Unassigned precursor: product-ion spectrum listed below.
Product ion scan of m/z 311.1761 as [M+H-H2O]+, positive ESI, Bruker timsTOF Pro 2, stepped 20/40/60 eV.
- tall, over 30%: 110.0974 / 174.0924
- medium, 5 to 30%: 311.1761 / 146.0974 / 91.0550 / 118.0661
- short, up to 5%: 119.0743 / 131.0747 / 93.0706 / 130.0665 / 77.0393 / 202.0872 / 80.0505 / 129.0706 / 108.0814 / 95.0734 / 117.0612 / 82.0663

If [M+H-H2O]+ is correct, the neutral compound is 311.1761 + 17.0033 = 328.1794 Da.
For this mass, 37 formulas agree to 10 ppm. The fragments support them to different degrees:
C12H24N8OS 0.0 ppm, 100%
C19H24N2O3 +2.1 ppm, 99%
C14H25ClN6O +4.7 ppm, 99%
C13H25N6O2P +5.3 ppm, 99%
Candidate C19H24N2O3 preferred (+2.1 ppm, RDBE 9); candidates such as C12H24N8OS achieve the same coverage only with more heteroatom kinds.
Identify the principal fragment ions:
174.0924 C11H12NO+, loss of C8H11NO
146.0974 C10H12N+, loss of C9H11NO2
131.0747 C9H9N+, loss of C10H14NO2
119.0743 C8H9N+, loss of C11H14NO2
118.0661 C8H8N+, loss of C11H15NO2
110.0974 C7H12N+, loss of C12H11NO2
91.0550 C7H7+, loss of C12H16N2O2; benzyl/tropylium
Candidate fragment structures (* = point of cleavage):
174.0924 *Cc1cccc(N2CCCC2=O)c1
110.0974 *N1CCC(*)(C2CC2)C1
91.0550 *Cc1cccc(*)c1
Best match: c1c(CC(=O)N2CCC(O)(C3CC3)C2)cccc1N1CCCC1=O [C19H24N2O3]
